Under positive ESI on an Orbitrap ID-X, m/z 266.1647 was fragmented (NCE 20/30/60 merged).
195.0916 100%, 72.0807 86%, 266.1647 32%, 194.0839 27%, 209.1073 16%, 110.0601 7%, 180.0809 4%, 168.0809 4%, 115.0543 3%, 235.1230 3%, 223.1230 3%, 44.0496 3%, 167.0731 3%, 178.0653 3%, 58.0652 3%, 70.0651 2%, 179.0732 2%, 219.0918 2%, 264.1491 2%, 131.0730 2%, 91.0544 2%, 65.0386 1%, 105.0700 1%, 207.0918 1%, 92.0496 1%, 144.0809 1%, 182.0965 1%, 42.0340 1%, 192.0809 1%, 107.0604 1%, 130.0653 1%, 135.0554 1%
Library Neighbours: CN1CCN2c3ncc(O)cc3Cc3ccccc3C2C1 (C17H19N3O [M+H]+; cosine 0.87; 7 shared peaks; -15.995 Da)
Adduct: [M+H]+
Formula: C17H19N3
Precursor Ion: C17H20N3+
Groups: tertiary amine, benzene ring, pyridine, piperazine
Smiles: c1ccc2c(n1)N1CCN(C)CC1c1ccccc1C2
Name: mirtazapine
